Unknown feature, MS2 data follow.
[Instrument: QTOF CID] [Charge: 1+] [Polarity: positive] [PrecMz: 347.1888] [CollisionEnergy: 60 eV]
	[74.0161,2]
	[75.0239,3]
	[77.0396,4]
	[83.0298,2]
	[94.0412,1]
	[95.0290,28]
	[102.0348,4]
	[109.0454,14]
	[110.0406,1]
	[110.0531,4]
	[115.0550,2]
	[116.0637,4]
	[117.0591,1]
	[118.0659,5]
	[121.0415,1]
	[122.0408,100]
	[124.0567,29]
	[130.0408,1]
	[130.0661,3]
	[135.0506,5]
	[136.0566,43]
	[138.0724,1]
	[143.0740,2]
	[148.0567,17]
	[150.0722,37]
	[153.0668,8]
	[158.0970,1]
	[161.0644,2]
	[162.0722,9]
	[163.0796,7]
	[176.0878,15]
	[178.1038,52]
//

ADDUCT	[M+H]+
FORMULA	C18H23FN4O2
SMILES	COCCn1ccc(C(=O)NC2CCCN(c3ccccc3F)C2)n1
